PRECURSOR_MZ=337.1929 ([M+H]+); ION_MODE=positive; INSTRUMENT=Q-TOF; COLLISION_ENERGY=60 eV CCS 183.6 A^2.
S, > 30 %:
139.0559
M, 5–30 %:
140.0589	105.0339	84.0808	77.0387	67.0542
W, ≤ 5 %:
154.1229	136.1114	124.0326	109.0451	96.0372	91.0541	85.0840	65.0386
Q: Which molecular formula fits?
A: C18H25FN2O3
Q: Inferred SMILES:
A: C1C(O)CCN1C1CCCC1NC(=O)Cc1ccc(OC)c(F)c1
